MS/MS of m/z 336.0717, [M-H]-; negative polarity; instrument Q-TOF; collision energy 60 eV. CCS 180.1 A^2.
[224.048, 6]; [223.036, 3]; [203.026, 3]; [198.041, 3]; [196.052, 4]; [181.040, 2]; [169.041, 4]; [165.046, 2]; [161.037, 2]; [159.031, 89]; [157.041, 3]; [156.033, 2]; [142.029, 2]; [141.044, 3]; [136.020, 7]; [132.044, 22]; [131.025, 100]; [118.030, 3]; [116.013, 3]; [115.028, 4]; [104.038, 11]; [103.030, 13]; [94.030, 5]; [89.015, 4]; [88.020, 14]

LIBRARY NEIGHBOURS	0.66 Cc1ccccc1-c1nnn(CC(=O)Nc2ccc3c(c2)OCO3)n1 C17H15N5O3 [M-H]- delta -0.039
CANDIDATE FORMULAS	C8H18ClF2N5O3S (+0.8 ppm), C14H10F3N5O2 (+0.9 ppm), C16H19NO3S2 (-4.9 ppm), C8H21ClFN5O2S2 (-5.8 ppm), C13H18Cl2FN3O2 (+8.8 ppm); 84 CHNOPSFCl formulas within 10 ppm
FORMULA	C14H10F3N5O2
FRAGMENTS	159.031 C7H3N4O-; 136.020 C7H3FNO-; 131.025 C7H3N2O-; 103.030 C6H3N2-; 88.020 C6H2N-
SMILES	O=C(Nc1ccc2[nH]nnc2c1)c1cccc(OCC(F)(F)F)n1
